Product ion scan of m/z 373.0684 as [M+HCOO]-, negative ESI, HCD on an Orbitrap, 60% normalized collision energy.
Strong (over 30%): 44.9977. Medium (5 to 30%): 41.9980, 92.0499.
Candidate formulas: C17H16N2OS2 (-0.6 ppm), C10H18Cl2N4O4 (-1.0 ppm), C13H13FN2O7 (-1.5 ppm); 45 CHNOPSFCl formulas within 5 ppm. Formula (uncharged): C17H16N2OS2. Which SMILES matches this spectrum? O=C(NCCc1ccc(-c2cccs2)s1)Nc1ccccc1.
